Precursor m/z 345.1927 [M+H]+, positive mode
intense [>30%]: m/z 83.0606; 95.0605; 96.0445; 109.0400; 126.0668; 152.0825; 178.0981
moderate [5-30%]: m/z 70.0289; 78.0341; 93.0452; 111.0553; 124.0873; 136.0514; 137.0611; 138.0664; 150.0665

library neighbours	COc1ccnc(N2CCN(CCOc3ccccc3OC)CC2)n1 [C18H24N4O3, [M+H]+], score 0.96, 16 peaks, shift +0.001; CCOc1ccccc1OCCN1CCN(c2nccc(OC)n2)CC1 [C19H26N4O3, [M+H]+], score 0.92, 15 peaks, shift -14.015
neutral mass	344.1848
formula	C18H24N4O3
fragments	178.0981 C9H12N3O+, 152.0825 C7H10N3O+, 137.0611 C8H9O2+, 126.0668 C5H8N3O+, 124.0873 C6H10N3+, 109.0400 C5H5N2O+, 95.0605 C5H7N2+, 83.0606 C4H7N2+
name	4-methoxy-2-{4-[2-(4-methoxyphenoxy)ethyl]piperazin-1-yl}pyrimidine
smiles	c1cc(OC)ccc1OCCN1CCN(c2nccc(OC)n2)CC1
instrument	Bruker timsTOF Pro 2
collision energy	60 eV
ccs	188.8
